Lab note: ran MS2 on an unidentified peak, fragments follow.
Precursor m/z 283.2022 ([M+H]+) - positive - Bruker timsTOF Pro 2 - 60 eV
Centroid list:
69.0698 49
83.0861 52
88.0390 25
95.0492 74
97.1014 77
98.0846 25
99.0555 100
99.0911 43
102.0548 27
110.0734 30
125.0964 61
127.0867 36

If [M+H]+ is correct, the neutral compound is 283.2022 - 1.0073 = 282.1949 Da.
10 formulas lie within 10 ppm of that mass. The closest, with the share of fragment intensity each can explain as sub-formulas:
C15H26N2O3 +2.1 ppm, 100%
C9H27N6O2P +5.7 ppm, 55%
C13H23FN6 -6.7 ppm, 86%
C8H23FN8O2 +7.5 ppm, 55%
Since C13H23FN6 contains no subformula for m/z 110.0734, and C15H26N2O3 yields C7H10O+, the latter is preferred.
Result: C15H26N2O3 explains the most MS/MS signal at +2.1 ppm, RDBE 4.
Taking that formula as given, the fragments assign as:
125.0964 C8H13O+, loss of C7H14N2O2
99.0911 C5H11N2+, loss of C10H16O3
99.0555 C4H7N2O+, loss of C11H20O2
97.1014 C7H13+, loss of C8H14N2O3
95.0492 C6H7O+, loss of C9H20N2O2
83.0861 C6H11+, loss of C9H16N2O3
69.0698 C5H9+, loss of C10H18N2O3
Fragment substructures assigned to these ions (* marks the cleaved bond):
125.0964 *C(=O)C1C(C)(C)C1(C)C
99.0911 *N1CCCN(*)CC1
97.1014 *C1C(C)(C)C1(C)C
Output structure COC(=O)N1CCCN(C(=O)C2C(C)(C)C2(C)C)CC1, formula C15H26N2O3.
